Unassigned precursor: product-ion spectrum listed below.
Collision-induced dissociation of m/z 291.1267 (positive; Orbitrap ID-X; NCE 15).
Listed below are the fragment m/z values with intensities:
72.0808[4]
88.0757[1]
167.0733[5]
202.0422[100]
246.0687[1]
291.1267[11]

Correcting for [M+H]+, the parent compound comes out at 291.1267 - 1.0073 = 290.1194 Da.
Only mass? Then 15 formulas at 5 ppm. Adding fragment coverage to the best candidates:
C11H16F2N4O3 +1.3 ppm, 100%
C16H19ClN2O +2.9 ppm, 100%
C15H19N2O2P +3.5 ppm, 100%
Coverage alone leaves C16H19ClN2O and C11H16F2N4O3 tied. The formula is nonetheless C16H19ClN2O (+2.9 ppm, RDBE 8).
Interpreting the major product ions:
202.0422 C12H9ClN+, loss of C4H11NO
167.0733 C12H9N+, loss of C4H11ClNO
72.0808 C4H10N+, loss of C12H10ClNO
Fragment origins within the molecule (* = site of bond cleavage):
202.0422 *C(c1ccc(Cl)cc1)c1ccccn1
167.0733 *c1ccc(C(*)c2ccccn2)cc1
72.0808 *CCN(C)C
This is carbinoxamine (C16H19ClN2O): CN(C)CCOC(c1ccc(Cl)cc1)c1ccccn1
Heads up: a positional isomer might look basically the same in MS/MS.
